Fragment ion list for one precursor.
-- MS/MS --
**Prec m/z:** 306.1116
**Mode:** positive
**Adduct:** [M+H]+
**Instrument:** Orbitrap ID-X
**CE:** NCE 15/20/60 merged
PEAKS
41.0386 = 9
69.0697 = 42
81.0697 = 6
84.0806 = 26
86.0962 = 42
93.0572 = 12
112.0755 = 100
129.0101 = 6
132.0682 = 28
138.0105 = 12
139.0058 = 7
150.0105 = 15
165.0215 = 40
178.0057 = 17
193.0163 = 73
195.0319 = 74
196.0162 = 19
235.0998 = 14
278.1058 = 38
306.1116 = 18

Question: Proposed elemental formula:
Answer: C14H16ClN5O
Question: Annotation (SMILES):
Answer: Nc1c(C(=O)N2CCCCC2)nnn1-c1cccc(Cl)c1
Question: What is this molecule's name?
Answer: 1-(3-chlorophenyl)-4-(1-piperidinylcarbonyl)-1H-1,2,3-triazol-5-ylamine
